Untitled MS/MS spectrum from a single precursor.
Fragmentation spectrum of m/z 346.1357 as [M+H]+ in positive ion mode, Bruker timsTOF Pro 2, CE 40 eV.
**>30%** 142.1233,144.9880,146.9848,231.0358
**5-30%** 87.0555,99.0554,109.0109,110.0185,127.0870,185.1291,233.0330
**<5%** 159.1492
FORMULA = C15H24ClN3O2S
SMILES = C(CNC(=O)NCCc1ccc(Cl)s1)N1CC(C)OC(C)C1
